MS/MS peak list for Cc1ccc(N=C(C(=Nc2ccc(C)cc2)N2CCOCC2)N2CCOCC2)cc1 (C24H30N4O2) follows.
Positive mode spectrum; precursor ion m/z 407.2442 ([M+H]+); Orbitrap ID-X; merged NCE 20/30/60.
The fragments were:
TALL [>30%]: 203.1177 [C12H15N2O+]. MEDIUM [5-30%]: 159.0912 [C10H11N2+] 86.0596 [C4H8NO+] 407.2440 [C24H31N4O2+]. SHORT [<5%]: 118.0647 [C8H8N+] 91.0541 [C7H7+] 131.0600 [C8H7N2+].
